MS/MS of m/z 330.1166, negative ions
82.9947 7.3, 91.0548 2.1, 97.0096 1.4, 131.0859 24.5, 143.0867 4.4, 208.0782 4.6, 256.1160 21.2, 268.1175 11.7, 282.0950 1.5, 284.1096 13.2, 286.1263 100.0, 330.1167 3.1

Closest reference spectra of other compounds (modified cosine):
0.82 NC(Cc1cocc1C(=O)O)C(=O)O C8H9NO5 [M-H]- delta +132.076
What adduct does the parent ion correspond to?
[M-H]-
Molecular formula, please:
C18H21NO3S
Count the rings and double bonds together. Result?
9
List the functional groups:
carboxylic acid, alcohol, tertiary amine, benzene ring, piperidine, thiophene
Structure, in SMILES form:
C1CN(Cc2csc(C(=O)O)c2)CC(CO)C1c1ccccc1
Which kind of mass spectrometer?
Bruker timsTOF Pro 2
Which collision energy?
20/40/60 eV combined
CCS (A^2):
202.6
